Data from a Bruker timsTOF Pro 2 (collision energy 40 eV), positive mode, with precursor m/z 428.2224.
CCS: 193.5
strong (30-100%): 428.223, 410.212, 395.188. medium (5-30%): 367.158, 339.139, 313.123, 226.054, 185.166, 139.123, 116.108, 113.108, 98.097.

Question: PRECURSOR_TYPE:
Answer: [M+H]+
Question: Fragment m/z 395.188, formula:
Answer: C19H29N3O4S+
Question: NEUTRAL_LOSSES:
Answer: H2O (water) to 410.212
Question: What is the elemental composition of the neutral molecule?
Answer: C20H33N3O5S
Question: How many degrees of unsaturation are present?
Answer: 6
Question: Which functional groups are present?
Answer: alcohol; tertiary amine; sulfonamide; benzene ring; piperazine; morpholine
Question: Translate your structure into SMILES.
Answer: CC(O)CN1CCN(CCOc2ccc(S(=O)(=O)N3CCOCC3)cc2)C(C)C1
